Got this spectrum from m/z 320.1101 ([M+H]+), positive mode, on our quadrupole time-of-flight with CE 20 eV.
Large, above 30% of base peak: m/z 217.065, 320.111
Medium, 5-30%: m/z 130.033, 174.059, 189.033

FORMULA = C12H21N3O3S2
SMILES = O=C(N1CCSCC1)N1CCC(N2CCCS2(=O)=O)C1
NAME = 2-[1-(thiomorpholine-4-carbonyl)pyrrolidin-3-yl]-1lambda6,2-thiazolidine-1,1-dione
